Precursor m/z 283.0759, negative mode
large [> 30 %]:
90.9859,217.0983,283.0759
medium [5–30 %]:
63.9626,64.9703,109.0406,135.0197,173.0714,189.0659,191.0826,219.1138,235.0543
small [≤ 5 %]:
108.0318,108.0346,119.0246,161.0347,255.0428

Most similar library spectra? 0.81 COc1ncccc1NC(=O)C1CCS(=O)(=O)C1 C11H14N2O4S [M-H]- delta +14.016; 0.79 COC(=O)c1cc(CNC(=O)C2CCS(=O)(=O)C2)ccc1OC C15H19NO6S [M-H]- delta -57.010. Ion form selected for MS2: [M-H]-. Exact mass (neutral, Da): 284.0831. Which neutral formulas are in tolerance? C12H16N2O4S (+0.3 ppm), C10H10F2N6O2 (-0.5 ppm), C15H12F4O (+2.6 ppm), C10H13FN6OS (-8.4 ppm), C12H16F4OS (-9.2 ppm); 45 CHNOPSFCl formulas within 10 ppm. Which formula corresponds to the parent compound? C12H16N2O4S. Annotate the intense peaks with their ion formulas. 219.1138 C12H15N2O2-; 217.0983 C12H13N2O2-; 135.0197 C6H3N2O2-; 90.9859 C2H3O2S-; 63.9626 O2S-. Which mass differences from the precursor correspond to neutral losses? O2S (sulfur dioxide) to 219.1138. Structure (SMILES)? CCOc1ncccc1NC(=O)C1CCS(=O)(=O)C1. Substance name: N-(2-ethoxypyridin-3-yl)-1,1-dioxo-1lambda6-thiolane-3-carboxamide. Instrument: Bruker timsTOF Pro 2. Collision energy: 20/40/60 eV combined. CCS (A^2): 165.0.
